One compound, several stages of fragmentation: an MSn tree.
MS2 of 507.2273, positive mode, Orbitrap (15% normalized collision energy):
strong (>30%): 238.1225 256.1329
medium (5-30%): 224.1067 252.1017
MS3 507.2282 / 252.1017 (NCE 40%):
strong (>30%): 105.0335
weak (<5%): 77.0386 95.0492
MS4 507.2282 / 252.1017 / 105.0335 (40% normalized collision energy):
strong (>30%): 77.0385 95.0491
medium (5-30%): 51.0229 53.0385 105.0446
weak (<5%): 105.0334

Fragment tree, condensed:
C32H31N2O4+, minus C16H17NO2 gives C16H14NO2+, minus C9H9NO gives C7H5O+
{"adduct": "[M+H]+", "formula": "C32H30N2O4", "class": "Organic acids and derivatives > Carboxylic acids and derivatives", "smiles": "O=C(NC(COC(=O)C(Cc1ccccc1)NC(=O)c1ccccc1)Cc1ccccc1)c1ccccc1", "name": "Asperphenamate", "reported_from": "Penicillium spathulatum, Begonia nantoensis, Penicillium megasporum, Penicillium brevicompactum, among others"}
